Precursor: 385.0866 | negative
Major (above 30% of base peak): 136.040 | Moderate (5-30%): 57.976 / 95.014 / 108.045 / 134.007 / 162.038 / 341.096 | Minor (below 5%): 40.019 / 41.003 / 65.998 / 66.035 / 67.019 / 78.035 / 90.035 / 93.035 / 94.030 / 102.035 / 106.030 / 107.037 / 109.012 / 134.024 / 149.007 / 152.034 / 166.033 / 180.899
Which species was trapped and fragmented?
[M-H]-
Formula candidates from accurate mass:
C19H18N2O5S (+0.6 ppm), C14H25Cl2N2O4P (+2.5 ppm), C12H21ClF2N6S2 (+3.4 ppm), C12H22ClF3O8 (-4.3 ppm), C17H15ClF4N4 (+4.5 ppm); 89 CHNOPSFCl formulas within 5 ppm
Elemental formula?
C19H18N2O5S
Peak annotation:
341.096 C18H17N2O3S-, 162.038 C9H8NS-, 136.040 C7H6NO2-, 134.024 C7H4NO2-, 134.007 C7H4NS-, 108.045 C6H6NO-, 107.037 C6H5NO-, 65.998 C3NO-
Structural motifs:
amide; carbamate; thioether; benzene ring
Putative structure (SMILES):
N1(c2ccc3c(c2)OCO3)CC(CNC(=O)c2ccccc2SC)OC1=O
Which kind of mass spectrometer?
Orbitrap ID-X, MSn scans merged into one pseudo-MS2
Collision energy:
merged NCE 15/20/40/60
